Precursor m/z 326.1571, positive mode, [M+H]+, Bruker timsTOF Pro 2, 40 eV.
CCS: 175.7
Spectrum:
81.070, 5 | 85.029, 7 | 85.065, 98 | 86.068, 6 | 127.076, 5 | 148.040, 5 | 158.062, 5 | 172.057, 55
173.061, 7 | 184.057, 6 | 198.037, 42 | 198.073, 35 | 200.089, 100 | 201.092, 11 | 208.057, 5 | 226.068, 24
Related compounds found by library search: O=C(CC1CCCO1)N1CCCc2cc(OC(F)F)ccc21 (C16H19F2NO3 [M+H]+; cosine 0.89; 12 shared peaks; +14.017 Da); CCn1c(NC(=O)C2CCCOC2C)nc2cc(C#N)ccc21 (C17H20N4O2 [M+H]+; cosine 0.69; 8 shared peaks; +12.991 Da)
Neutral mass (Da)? 325.1489
Formulas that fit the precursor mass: C12H19N7O4 (-0.1 ppm), C17H21F2NO3 (+2.7 ppm), C10H24N5O5P (-5.2 ppm), C12H24FN3O4S (+8.2 ppm); 32 CHNOPSFCl formulas within 10 ppm
Anyone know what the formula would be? C17H21F2NO3
Assigned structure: c1c(OC(F)F)ccc2c1CCCN2C(=O)CC1CCCCO1
